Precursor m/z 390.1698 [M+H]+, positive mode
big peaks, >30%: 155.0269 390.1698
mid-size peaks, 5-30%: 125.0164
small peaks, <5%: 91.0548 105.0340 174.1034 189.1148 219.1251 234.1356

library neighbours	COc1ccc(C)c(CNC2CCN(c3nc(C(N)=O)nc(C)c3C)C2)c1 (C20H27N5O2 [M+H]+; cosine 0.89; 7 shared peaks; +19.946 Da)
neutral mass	389.1619
candidate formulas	C19H24ClN5O2 (+1.7 ppm), C13H28FN3O7S (-1.7 ppm), C14H26F3N3O4S (+7.5 ppm); 96 CHNOPSFCl formulas within 10 ppm
formula	C19H24ClN5O2
diagnostic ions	125.0164 = chlorobenzyl; 91.0548 = benzyl/tropylium
groups	amide, methoxy, secondary amine, benzene ring, pyrrolidine, pyrimidine, aryl chloride
smiles	COc1cc(CNC2CCN(c3nc(C(N)=O)nc(C)c3C)C2)ccc1Cl
instrument	Bruker timsTOF Pro 2
collision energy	20/40/60 eV combined
ccs	179.7
